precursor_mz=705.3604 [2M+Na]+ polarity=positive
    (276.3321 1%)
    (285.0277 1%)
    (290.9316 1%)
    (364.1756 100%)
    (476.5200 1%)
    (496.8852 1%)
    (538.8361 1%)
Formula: C18H23N5O2
Fragments: 364.1756 C18H23N5NaO2+
Instrument: Bruker timsTOF Pro 2
Collision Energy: 40 eV
Ccs: 273.5
